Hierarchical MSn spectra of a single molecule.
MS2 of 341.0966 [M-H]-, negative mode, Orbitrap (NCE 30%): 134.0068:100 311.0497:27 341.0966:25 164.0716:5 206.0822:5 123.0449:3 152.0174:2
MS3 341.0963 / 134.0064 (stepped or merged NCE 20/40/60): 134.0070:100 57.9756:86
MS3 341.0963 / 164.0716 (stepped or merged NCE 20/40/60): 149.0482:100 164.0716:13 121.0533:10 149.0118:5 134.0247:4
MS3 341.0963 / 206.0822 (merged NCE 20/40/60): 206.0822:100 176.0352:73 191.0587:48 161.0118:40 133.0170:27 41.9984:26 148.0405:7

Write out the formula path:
C18H17N2O3S-, minus C11H13NO3 gives C7H4NS-
C18H17N2O3S-, minus C9H7NOS gives C9H10NO2-
C18H17N2O3S-, minus C7H5NS gives C11H12NO3-
Question: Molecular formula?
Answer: C18H18N2O3S
Question: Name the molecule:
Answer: N-[1-(3,4-dimethoxyphenyl)ethyl]-1,3-benzothiazole-6-carboxamide
Question: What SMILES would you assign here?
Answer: COc1ccc(C(C)NC(=O)c2ccc3ncsc3c2)cc1OC
